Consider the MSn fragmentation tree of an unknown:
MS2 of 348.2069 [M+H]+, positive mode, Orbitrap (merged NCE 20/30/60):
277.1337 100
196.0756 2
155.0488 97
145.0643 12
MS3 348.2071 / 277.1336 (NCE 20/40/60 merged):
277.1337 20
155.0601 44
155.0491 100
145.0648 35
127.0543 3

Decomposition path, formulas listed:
C22H26N3O+, minus C4H9N gives C18H17N2O+
Q: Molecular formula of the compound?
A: C22H25N3O
Q: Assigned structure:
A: Cn1cccc1C(CNC(=O)c1ccc2ccccc2c1)N1CCCC1
